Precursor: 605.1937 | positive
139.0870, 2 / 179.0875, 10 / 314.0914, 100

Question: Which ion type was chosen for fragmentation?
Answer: [2M+Na]+
Question: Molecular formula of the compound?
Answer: C14H14FN3O3
Question: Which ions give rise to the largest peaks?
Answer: 314.0914 C14H14FN3NaO3+
Question: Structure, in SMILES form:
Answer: Cc1nc(C(=O)N2CC(O)CC2c2cccc(F)c2)no1
Question: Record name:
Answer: 5-(3-fluorophenyl)-1-(5-methyl-1,2,4-oxadiazole-3-carbonyl)pyrrolidin-3-ol
Question: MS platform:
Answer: Bruker timsTOF Pro 2
Question: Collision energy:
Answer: 40 eV
Question: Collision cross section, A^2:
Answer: 226.1
